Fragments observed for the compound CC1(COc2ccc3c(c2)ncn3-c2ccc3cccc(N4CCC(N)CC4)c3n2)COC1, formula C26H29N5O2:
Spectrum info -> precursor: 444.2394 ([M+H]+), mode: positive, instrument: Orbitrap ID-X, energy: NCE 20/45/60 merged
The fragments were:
strong (>30%): 301.1085 [C18H13N4O+] 373.1659 [C22H21N4O2+] 444.2394 [C26H30N5O2+]
medium (5-30%): 55.0542 [C4H7+] 155.0603 [C10H7N2+] 261.0896 273.1138 [C17H13N4+] 288.1008 289.1087 [C17H13N4O+] 313.1088 [C19H13N4O+] 327.1238 [C20H15N4O+] 342.1473 343.1553 [C21H19N4O+] 355.1552 [C22H19N4O+] 386.1739 [C23H22N4O2+] 427.2129 [C26H27N4O2+]
